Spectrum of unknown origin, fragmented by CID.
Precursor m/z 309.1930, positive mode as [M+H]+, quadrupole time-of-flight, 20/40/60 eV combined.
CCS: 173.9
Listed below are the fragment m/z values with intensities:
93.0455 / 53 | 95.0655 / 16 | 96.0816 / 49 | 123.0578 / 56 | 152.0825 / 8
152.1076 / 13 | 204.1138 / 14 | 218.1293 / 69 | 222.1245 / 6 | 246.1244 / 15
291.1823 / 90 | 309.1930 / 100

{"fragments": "291.1823 C15H23N4O2+; 218.1293 C12H16N3O+; 93.0455 C5H5N2+", "neutral_losses": "H2O (water) to 291.1823", "formula": "C15H24N4O3", "smiles": "COc1nccnc1CN1CCCC(O)(CC(=O)N(C)C)C1"}
